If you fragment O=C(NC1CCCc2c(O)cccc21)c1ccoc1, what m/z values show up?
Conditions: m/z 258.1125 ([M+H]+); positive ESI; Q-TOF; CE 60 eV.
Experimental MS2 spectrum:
[107.0500, 100] C7H7O+
[132.0572, 54] C9H8O+
[131.0499, 54] C9H7O+
[91.0546, 53] C7H7+
[77.0389, 27] C6H5+
[128.0625, 20] C10H8+
[127.0545, 14] C10H7+
[117.0699, 13] C9H9+
CCS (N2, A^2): 156.7
